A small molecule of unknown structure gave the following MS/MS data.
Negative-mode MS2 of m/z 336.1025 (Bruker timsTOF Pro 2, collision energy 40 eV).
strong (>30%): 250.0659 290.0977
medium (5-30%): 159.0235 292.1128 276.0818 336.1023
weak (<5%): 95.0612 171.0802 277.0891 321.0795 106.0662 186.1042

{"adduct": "[M-H]-", "formula": "C15H19N3O4S", "smiles": "Cc1ncc(S(=O)(=O)Nc2ccc(C(C)(C)C(=O)O)cc2)n1C", "name": "2-[4-(1,2-dimethyl-1H-imidazole-5-sulfonamido)phenyl]-2-methylpropanoic acid"}
